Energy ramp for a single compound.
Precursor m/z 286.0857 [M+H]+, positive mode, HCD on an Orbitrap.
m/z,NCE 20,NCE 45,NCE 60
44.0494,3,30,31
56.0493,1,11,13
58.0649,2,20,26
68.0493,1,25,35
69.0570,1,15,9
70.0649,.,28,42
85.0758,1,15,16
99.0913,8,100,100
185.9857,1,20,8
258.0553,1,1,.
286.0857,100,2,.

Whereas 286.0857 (C11H16N3O4S+) is the most intense fragment under gentle conditions, 99.0913 (C5H11N2+) prevails under harsh ones.
Molecular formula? C11H15N3O4S
Proposed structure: O=[N+]([O-])c1ccccc1S(=O)(=O)N1CCCNCC1
